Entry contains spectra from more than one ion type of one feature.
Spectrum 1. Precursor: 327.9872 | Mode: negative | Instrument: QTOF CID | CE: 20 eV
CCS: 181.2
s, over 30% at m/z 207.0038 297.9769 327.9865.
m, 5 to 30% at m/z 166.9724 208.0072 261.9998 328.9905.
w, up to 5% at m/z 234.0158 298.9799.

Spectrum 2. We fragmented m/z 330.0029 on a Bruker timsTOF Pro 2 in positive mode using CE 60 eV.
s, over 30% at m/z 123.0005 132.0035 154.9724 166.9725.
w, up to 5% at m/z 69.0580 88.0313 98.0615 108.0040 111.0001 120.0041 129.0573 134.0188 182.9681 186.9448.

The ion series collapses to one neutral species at 328.9945 from 327.9872 as [M-H]-, 328.9956 from 330.0029 as [M+H]+.
Molecular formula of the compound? C13H12ClNO3S2
Peak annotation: from the [M-H]- precursor, 297.9769 C12H9ClNO2S2-, 261.9998 C12H8NO2S2-, 166.9724 C8H4ClS-
Annotation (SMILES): O=S(=O)(NC1C2COCC21)c1sc2ccccc2c1Cl
